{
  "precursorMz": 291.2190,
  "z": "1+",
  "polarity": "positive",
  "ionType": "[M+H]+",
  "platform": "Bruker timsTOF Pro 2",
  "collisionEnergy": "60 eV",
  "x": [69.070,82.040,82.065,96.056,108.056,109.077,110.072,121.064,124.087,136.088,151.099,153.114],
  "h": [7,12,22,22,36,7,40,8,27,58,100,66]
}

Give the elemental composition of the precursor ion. C16H27N4O+. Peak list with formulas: 153.114 C7H13N4+, 151.099 C7H11N4+, 136.088 C7H10N3+. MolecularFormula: C16H26N4O. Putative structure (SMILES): CCC1CCC(C(=O)N2CCC(c3nnc[nH]3)CC2)CC1.
